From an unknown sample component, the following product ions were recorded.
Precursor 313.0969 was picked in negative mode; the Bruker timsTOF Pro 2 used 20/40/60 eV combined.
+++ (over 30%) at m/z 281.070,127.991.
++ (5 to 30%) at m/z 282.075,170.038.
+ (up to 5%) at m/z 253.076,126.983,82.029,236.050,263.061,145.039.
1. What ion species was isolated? [M-H]-
2. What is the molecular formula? C14H19ClN2O4
3. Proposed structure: COC(=O)CCCNC(=O)c1cnc(OC(C)C)c(Cl)c1
